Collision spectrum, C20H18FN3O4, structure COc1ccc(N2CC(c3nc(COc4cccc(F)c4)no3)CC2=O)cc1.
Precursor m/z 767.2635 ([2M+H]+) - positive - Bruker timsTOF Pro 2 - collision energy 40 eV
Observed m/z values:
384.1356 100
249.0671 3
221.0717 6
216.0660 10
190.0875 5
136.0759 12
